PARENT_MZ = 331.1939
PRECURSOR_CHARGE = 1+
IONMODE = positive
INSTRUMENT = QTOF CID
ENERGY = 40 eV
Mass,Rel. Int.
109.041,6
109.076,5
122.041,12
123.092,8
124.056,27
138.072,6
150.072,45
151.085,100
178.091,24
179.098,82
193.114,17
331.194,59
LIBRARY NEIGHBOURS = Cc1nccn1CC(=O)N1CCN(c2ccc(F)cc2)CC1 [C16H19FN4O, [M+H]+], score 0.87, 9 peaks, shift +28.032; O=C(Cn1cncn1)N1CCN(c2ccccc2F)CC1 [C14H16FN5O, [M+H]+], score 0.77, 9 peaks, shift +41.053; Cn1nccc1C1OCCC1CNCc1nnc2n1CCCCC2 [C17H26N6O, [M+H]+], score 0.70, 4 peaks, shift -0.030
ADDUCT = [M+H]+
FORMULA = C18H23FN4O
SMILES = CC(C)c1nccn1CC(=O)N1CCN(c2ccccc2F)CC1
